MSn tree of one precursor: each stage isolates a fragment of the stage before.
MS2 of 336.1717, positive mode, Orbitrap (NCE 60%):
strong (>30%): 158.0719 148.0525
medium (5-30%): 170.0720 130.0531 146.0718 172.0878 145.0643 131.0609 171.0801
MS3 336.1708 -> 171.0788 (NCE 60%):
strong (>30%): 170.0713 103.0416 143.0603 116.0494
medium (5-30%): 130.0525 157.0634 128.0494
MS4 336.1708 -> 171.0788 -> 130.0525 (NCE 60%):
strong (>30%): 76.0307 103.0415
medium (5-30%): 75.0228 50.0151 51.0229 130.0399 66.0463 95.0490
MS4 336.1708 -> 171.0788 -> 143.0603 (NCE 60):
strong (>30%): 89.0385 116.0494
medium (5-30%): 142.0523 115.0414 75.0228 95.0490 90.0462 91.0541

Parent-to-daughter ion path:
C20H22N3O2+ -(C10H13O2)-> C10H9N3+ -(C2H3N)-> C8H6N2+
C20H22N3O2+ -(C10H13O2)-> C10H9N3+ -(CH2N)-> C9H7N2+
Question: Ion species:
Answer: [M+H]+
Question: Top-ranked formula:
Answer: C20H21N3O2
Question: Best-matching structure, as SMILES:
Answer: COc1cccc(C2CCN(c3ncnc4ccccc34)C2)c1OC
